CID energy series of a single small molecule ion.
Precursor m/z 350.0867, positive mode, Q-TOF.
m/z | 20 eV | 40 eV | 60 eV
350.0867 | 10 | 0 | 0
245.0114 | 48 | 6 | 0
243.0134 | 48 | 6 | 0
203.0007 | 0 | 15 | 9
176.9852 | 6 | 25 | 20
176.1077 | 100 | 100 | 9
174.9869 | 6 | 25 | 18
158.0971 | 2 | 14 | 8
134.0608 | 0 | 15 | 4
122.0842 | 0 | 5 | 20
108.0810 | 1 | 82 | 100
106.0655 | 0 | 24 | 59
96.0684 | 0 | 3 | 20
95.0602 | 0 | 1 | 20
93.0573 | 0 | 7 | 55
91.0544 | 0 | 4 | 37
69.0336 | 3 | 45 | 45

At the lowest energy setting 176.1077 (C11H14NO+) is the base peak; at the highest, 108.0810 (C7H10N+) is.
Precursor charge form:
[M+H]+
Assigned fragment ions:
243.0134 C9H12BrN2O+; 176.1077 C11H14NO+; 174.9869 C5H8BrN2+; 158.0971 C11H12N+; 134.0608 C8H8NO+; 122.0842 C7H10N2+; 108.0810 C7H10N+; 106.0655 C7H8N+
Molecular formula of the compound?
C16H20BrN3O
Translate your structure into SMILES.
Cc1ccc(NC(=O)CC(C)n2nc(C)c(Br)c2C)cc1
